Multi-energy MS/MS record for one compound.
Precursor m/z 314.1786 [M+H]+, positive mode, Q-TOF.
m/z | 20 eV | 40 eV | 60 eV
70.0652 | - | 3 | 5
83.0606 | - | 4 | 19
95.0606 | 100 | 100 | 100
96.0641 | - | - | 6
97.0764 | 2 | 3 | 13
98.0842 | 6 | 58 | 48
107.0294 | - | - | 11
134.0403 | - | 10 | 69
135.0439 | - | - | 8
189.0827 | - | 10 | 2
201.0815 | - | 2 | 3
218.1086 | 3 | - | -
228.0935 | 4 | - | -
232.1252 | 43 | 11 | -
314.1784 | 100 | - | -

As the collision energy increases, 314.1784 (C17H21FN5+) gives way to 95.0606 (C5H7N2+) as the dominant ion.
Fragments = 232.1252 C13H15FN3+, 134.0403 C8H5FN+, 107.0294 C7H4F+, 98.0842 C5H10N2+, 97.0764 C5H9N2+, 95.0606 C5H7N2+, 83.0606 C4H7N2+
Formula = C17H20FN5
Smiles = Cn1ccnc1CN1CCN(Cc2ccc(F)cc2C#N)CC1
